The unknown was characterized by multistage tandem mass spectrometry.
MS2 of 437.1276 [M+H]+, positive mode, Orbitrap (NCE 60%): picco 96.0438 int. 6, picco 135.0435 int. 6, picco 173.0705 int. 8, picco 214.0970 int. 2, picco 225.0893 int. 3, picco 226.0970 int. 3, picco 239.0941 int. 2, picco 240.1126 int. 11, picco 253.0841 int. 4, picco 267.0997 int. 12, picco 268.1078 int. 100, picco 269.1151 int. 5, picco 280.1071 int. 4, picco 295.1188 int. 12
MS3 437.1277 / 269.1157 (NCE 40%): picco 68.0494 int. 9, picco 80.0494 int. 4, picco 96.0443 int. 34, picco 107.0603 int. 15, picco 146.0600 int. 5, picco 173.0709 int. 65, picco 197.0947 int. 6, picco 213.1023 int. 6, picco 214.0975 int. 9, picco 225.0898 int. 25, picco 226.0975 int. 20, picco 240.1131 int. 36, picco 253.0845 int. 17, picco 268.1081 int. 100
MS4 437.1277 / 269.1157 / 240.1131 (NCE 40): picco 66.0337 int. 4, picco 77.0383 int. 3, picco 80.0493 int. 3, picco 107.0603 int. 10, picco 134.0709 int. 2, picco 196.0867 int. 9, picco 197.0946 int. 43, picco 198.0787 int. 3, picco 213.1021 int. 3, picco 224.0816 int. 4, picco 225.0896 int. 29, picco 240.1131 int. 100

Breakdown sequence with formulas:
C22H21N4O4S+, minus C7H6NO2S gives C15H15N3O2+, minus CHO gives C14H14N3O+
1. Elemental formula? C22H20N4O4S
2. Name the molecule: 2-(4-methoxyphenyl)-7-(phenylsulfonyl)-5,6,7,8-tetrahydropyrazolo[1,5-a]pyrido[4,3-d]pyrimidin-9(1H)-one
3. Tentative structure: COc1ccc(-c2cc3nc4c(c(=O)n3[nH]2)CN(S(=O)(=O)c2ccccc2)CC4)cc1
